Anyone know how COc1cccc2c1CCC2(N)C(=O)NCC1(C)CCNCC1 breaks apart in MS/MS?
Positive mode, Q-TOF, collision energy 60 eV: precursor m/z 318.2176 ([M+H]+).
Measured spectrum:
[89.039 22], [91.055 22], [110.097 21], [112.113 114],
[115.055 999], [117.071 42], [145.066 242]
Ion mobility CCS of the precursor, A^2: 178.6
